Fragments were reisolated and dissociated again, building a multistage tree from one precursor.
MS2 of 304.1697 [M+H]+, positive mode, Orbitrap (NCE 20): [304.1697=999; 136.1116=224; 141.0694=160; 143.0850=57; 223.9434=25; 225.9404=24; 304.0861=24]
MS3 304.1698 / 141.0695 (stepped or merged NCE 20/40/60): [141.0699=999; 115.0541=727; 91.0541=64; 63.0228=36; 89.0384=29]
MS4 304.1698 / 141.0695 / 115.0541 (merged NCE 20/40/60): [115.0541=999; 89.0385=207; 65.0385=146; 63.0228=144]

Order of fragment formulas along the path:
C21H22NO+, minus C10H13NO gives C11H9+, minus C2H2 gives C9H7+
1. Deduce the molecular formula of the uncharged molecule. C21H21NO
2. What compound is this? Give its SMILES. c1cccc2cccc(CC(=O)Nc3c(C)cc(C)cc3C)c12
3. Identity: N-mesityl-2-(1-naphthyl)acetamide
